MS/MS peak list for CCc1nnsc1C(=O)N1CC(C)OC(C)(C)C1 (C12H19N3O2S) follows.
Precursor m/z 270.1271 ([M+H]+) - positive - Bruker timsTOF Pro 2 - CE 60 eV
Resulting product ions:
m/z: 67.056 | I: 6 / m/z: 73.065 | I: 100 / m/z: 82.066 | I: 6 / m/z: 84.045 | I: 18 / m/z: 91.054 | I: 6 / m/z: 97.009 | I: 7 / m/z: 112.022 | I: 17 / m/z: 146.097 | I: 6
Collision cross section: 163.1
